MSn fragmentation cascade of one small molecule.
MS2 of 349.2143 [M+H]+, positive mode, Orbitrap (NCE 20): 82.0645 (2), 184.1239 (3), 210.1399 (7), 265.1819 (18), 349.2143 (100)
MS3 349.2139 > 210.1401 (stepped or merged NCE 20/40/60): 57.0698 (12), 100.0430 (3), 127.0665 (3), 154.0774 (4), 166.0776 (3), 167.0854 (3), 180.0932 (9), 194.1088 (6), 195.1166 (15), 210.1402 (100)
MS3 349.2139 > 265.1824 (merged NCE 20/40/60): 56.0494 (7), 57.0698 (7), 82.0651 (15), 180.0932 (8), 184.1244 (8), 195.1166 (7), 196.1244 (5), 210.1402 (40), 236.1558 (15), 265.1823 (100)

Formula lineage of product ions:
C17H26FN6O+ -(C6H9N3O)-> C11H17FN3+
C17H26FN6O+ -(C3H4N2O)-> C14H22FN4+
{"formula": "C17H25FN6O", "smiles": "Cc1nc(CN2CCN(c3nc(C(C)(C)C)nc(C)c3F)CC2)no1"}
